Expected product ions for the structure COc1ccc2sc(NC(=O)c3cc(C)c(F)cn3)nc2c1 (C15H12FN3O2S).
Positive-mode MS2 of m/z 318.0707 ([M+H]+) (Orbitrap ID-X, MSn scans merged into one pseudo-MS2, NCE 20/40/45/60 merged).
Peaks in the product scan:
(57.0134,12); (59.0291,4); (63.0228,16); (64.0181,2); (83.0290,30); (90.0337,8) [C6H4N+]; (110.0400,10) [C6H5FN+]; (128.0505,100); (138.0349,4) [C7H5FNO+]; (156.0453,23); (318.0700,42) [C15H13FN3O2S+]
